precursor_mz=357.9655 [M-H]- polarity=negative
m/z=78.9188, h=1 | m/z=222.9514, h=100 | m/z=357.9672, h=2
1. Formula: C15H10BrN3OS
2. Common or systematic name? 3-bromo-N-(3-phenyl-1,2,4-thiadiazol-5-yl)benzamide
3. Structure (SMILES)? n1sc(NC(=O)c2cccc(Br)c2)nc1-c1ccccc1
4. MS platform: Orbitrap ID-X
5. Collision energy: NCE 45
